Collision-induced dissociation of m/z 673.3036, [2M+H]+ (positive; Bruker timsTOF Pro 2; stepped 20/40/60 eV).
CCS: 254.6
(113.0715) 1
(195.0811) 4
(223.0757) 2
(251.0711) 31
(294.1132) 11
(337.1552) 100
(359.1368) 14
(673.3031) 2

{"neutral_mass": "336.1474", "formula": "C20H20N2O3", "precursor_ion": "C40H41N4O6+", "fragments": "337.1552 C20H21N2O3+; 294.1132 C18H16NO3+; 251.0711 C16H11O3+", "smiles": "COc1ccccc1-c1cccc2cc(C(=O)N3CCNCC3)oc12"}
